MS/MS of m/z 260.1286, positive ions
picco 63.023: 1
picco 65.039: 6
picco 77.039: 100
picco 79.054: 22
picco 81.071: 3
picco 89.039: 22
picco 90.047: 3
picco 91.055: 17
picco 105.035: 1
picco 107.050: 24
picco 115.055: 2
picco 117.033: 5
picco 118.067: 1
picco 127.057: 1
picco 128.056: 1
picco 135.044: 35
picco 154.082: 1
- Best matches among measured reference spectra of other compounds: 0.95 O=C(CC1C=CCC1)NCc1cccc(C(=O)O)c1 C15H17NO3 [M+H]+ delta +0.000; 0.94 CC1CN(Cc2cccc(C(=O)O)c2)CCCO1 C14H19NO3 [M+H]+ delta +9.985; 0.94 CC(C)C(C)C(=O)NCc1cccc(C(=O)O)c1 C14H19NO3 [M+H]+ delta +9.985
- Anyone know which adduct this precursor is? [M+H]+
- Determine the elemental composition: C15H17NO3
- For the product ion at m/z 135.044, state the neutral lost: C7H11NO
- Substructures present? carboxylic acid, amide, benzene ring
- Predicted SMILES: O=C(O)c1cccc(CNC(=O)C2CC2C2CC2)c1
- MS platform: Bruker timsTOF Pro 2
- Which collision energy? 60 eV
- Collision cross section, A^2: 161.6
